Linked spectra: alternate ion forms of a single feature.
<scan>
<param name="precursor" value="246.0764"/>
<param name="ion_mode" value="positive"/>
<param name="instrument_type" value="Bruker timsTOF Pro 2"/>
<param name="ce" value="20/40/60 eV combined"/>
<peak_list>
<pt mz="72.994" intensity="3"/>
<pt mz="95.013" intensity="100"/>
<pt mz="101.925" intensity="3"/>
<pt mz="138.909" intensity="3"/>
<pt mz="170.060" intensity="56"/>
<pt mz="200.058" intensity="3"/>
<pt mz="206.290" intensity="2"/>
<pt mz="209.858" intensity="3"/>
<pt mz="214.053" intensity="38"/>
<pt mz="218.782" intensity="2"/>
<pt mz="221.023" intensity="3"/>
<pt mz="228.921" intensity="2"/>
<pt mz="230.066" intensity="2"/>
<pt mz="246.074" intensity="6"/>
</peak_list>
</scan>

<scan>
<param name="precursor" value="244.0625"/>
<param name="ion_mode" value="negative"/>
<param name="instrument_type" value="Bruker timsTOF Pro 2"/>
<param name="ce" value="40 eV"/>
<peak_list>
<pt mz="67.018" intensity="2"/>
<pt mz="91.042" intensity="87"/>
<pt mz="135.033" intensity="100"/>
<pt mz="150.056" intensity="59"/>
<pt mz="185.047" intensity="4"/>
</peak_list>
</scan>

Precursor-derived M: 245.0691 from 246.0764 as [M+H]+; 245.0698 from 244.0625 as [M-H]-.
Q: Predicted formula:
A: C13H11NO4
Q: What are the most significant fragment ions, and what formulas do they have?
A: from the [M+H]+ precursor, 170.060 C11H8NO+, 95.013 C5H3O2+
Q: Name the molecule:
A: methyl 4-(furan-3-amido)benzoate
Q: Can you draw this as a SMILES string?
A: COC(=O)c1ccc(NC(=O)c2ccoc2)cc1
